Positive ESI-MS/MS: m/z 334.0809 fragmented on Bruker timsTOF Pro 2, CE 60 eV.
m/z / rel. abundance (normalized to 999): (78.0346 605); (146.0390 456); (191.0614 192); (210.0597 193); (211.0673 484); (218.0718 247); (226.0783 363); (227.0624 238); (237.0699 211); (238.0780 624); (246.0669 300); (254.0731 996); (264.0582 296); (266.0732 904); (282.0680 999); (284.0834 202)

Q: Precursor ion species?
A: [M+H]+
Q: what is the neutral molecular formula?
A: C16H10F3N3O2
Q: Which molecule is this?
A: 2-{2-[4-(difluoromethoxy)-3-fluorophenyl]ethenyl}-3H,4H-pyrido[3,4-d]pyrimidin-4-one
Q: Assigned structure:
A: O=c1[nH]c(C=Cc2ccc(OC(F)F)c(F)c2)nc2cnccc12
